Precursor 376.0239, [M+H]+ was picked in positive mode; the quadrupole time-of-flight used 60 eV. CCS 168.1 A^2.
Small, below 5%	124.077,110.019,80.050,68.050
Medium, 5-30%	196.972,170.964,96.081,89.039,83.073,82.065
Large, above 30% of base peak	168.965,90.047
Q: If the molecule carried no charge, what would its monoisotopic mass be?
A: 375.0140
Q: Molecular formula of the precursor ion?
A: C14H19BrNO4S+
Q: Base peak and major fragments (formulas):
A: 168.965 C7H6Br+, 110.019 C6H6S+, 96.081 C6H10N+, 90.047 C7H6+, 89.039 C7H5+, 83.073 C5H9N+, 82.065 C5H8N+, 68.050 C4H6N+
Q: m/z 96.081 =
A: C6H10N+
Q: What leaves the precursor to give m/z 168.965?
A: C7H13NO4S
Q: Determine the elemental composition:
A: C14H18BrNO4S
Q: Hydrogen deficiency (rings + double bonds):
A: 6
Q: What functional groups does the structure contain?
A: carboxylic acid; sulfonamide; benzene ring; piperidine; aryl bromide
Q: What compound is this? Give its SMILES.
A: Cc1ccc(Br)c(S(=O)(=O)N2CCCC(CC(=O)O)C2)c1
